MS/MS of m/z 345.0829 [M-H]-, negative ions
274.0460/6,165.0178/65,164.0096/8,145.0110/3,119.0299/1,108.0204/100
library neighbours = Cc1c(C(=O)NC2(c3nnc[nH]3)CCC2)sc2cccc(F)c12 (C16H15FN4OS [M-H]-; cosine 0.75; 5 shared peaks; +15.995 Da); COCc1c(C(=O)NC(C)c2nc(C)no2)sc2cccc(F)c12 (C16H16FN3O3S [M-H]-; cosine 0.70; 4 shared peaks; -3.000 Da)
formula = C16H15FN4O2S
fragments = 274.0460 C13H9FN3OS-; 165.0178 C9H6FS-; 164.0096 C9H5FS-; 108.0204 C4H2N3O-
smiles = Cc1c(C(=O)Nc2ccn(CCC(N)=O)n2)sc2cc(F)ccc12
instrument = Bruker timsTOF Pro 2
collision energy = 40 eV
ccs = 183.6
